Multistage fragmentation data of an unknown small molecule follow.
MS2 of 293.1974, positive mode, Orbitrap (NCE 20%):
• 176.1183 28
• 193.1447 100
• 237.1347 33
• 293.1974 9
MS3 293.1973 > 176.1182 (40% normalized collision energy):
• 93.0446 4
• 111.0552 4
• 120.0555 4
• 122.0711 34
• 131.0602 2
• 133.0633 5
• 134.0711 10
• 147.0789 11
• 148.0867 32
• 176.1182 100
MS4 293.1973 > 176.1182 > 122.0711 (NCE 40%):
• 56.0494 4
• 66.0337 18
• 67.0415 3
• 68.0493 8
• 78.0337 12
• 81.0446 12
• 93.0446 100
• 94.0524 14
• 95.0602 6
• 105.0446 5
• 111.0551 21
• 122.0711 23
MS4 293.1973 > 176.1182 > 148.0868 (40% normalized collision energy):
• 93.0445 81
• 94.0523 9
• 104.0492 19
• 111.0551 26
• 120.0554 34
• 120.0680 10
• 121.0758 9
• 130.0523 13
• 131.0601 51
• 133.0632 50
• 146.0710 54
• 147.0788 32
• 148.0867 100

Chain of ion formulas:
C15H25N4O2+ -(C5H11NO2)-> C10H14N3+ -(C4H6)-> C6H8N3+
C15H25N4O2+ -(C5H11NO2)-> C10H14N3+ -(C2H4)-> C8H10N3+
ADDUCT	[M+H]+
FORMULA	C15H24N4O2
SMILES	c1ccc(N)c(N2CCCC(NC(=O)OC(C)(C)C)C2)n1
